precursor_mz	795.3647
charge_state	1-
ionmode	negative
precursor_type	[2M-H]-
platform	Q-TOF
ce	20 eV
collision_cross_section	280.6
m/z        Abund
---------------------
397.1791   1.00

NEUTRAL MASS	398.1855
FORMULA	C23H22N6O
FRAGMENTS	397.1791 C23H21N6O-
